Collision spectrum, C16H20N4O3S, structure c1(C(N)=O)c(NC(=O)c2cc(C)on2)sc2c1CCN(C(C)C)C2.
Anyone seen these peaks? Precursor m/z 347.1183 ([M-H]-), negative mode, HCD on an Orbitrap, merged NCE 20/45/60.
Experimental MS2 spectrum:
347.1172	999
150.0016	333
193.0071	220
41.9982	176
191.0280	150
221.0745	72
264.0804	47
125.0352	39
